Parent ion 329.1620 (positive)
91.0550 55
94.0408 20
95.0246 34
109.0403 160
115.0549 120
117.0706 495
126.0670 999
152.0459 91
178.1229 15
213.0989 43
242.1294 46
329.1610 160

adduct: [M+H]+
neutral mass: 328.1535
candidate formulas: C14H27ClF2N2S (-1.3 ppm), C17H20N4O3 (+3.6 ppm), C12H18F2N8O (-7.4 ppm), C12H29ClN4S2 (+7.6 ppm), C16H24O7 (+7.7 ppm); 42 CHNOPSFCl formulas within 10 ppm
formula: C17H20N4O3
groups: alcohol; methoxy; urea; benzene ring; pyrimidine
smiles: C1Cc2ccccc2C1N(CCO)C(=O)Nc1ccnc(OC)n1
name: 3-(2,3-dihydro-1H-inden-1-yl)-3-(2-hydroxyethyl)-1-(2-methoxypyrimidin-4-yl)urea
instrument: Bruker timsTOF Pro 2
collision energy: stepped 20/40/60 eV
ccs: 177.9
